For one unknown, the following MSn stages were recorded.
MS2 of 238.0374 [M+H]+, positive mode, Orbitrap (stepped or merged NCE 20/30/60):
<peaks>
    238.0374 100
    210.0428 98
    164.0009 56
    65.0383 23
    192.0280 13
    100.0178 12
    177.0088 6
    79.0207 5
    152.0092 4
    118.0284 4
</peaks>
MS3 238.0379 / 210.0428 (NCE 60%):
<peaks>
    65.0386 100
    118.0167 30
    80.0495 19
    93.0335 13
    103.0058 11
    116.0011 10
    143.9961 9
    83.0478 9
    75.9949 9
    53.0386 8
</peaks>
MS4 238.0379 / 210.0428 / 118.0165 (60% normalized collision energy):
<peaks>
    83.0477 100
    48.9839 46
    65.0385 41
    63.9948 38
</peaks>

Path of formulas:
C10H9ClN3O2+, minus CO gives C9H9ClN3O+
FORMULA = C10H8ClN3O2
SMILES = O=C(O)c1cc(C2CC2)nc2c(Cl)cnn12
